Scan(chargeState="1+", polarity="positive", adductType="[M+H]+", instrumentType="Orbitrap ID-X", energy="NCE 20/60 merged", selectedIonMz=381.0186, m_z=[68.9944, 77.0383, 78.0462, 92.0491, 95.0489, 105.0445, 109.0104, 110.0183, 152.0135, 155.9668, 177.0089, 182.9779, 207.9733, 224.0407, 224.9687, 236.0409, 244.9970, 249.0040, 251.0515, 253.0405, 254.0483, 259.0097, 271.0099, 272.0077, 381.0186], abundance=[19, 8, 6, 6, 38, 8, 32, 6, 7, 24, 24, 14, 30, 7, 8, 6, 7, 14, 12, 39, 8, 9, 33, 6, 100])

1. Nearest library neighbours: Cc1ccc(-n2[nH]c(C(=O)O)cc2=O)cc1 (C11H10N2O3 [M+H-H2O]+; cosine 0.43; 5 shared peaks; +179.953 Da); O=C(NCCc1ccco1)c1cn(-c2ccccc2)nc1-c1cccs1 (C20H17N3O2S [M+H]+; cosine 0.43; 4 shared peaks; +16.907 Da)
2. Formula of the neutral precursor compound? C16H8ClF3N4S
3. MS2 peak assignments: 249.0040 C10H3F2N4S+, 109.0104 C6H5S+, 68.9944 CF3+
4. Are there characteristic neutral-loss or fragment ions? 77.0383 = phenyl
5. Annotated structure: FC(F)(F)c1nnc2c(Sc3ccccc3)nc3ccc(Cl)cc3n12
